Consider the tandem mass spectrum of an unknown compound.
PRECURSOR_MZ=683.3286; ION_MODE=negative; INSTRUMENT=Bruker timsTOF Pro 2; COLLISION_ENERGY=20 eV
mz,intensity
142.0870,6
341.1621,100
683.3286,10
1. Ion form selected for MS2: [2M-H]-
2. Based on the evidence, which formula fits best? C18H22N4O3
3. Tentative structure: Cc1nn(-c2ccccc2)cc1NC(=O)NC1CCC(C(=O)O)CC1
